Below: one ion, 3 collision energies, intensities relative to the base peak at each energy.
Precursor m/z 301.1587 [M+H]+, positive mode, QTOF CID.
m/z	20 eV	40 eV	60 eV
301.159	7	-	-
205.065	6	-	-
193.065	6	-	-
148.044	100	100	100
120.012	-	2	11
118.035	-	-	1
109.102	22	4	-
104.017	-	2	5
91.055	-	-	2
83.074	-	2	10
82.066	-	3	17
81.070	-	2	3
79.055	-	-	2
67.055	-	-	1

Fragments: 148.044 C5H10NO2S+; 120.012 C3H6NO2S+; 109.102 C8H13+; 83.074 C5H9N+; 82.066 C5H8N+
Formula: C14H24N2O3S
Smiles: C1CN(CC(=O)NCC2(C3CC3)CCC2)CCS1(=O)=O
